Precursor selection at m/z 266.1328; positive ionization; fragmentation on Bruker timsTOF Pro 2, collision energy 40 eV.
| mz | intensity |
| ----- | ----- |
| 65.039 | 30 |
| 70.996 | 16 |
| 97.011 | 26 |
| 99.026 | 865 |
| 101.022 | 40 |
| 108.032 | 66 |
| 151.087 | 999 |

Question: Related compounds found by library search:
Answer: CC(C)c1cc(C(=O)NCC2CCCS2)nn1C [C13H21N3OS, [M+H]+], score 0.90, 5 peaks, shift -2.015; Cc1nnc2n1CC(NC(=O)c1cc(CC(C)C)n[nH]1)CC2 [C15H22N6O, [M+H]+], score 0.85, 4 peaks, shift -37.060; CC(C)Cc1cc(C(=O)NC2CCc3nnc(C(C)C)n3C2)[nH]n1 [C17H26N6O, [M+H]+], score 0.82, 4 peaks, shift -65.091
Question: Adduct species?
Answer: [M+H-H2O]+
Question: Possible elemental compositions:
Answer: C13H21N3O2S (+2.3 ppm), C8H16F3N7O (-2.7 ppm), C11H23FNO4P (+4.3 ppm), C9H21N3O7 (-6.6 ppm), C15H19F2NO2 (-8.1 ppm); 19 CHNOPSFCl formulas within 10 ppm
Question: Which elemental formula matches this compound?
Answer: C13H21N3O2S
Question: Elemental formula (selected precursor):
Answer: C13H20N3OS+
Question: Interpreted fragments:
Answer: 151.087 C8H11N2O+; 108.032 C5H4N2O+; 99.026 C5H7S+
Question: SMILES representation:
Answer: CC(C)Cc1cc(C(=O)NCC2(O)CCSC2)[nH]n1
